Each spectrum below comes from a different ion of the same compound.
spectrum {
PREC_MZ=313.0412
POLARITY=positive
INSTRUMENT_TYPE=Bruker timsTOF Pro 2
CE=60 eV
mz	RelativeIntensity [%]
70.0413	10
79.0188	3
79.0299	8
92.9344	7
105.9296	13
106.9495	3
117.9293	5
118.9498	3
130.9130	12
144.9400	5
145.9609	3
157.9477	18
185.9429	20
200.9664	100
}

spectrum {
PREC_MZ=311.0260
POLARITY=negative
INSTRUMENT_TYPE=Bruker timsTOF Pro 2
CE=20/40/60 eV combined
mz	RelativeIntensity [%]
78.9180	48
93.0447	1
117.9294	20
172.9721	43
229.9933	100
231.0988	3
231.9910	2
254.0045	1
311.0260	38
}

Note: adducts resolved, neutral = 312.0339 from 313.0412 as [M+H]+; 312.0333 from 311.0260 as [M-H]-.
1. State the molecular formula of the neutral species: C10H13BrN6O
2. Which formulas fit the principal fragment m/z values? from the [M-H]- precursor, 231.0988 C10H11N6O-, 229.9933 C7H9BrN3O-, 172.9721 C5H6BrN2-, 78.9180 Br-
3. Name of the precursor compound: 4-bromo-3-ethyl-N-methyl-N-[(4H-1,2,4-triazol-3-yl)methyl]-1H-pyrazole-5-carboxamide
4. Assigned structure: CCc1n[nH]c(C(=O)N(C)Cc2nnc[nH]2)c1Br
